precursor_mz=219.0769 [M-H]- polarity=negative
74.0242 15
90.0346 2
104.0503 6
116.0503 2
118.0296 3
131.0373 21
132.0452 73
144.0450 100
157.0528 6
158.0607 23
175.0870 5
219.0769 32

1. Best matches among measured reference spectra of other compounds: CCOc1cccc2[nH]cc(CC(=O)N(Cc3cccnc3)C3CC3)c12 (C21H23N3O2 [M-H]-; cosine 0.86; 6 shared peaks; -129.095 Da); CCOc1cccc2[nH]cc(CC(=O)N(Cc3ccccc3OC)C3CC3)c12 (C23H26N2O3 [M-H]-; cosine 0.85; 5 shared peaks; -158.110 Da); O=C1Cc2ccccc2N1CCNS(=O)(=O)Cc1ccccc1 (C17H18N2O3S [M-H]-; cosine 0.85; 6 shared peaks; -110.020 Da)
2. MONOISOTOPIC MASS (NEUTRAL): 220.0848
3. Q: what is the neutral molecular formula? C11H12N2O3
4. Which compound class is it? Tryptamines and derivatives
5. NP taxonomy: Amino acids and Peptides / Small peptides
6. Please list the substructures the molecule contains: carboxylic acid, phenol, primary amine, benzene ring, indole
7. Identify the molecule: 5-hydroxy-L-tryptophan
8. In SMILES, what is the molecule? NC(Cc1c[nH]c2ccc(O)cc12)C(=O)O
9. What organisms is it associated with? Homo sapiens
10. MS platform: Orbitrap ID-X, MSn scans merged into one pseudo-MS2
11. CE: stepped or merged NCE 20/30/40/60
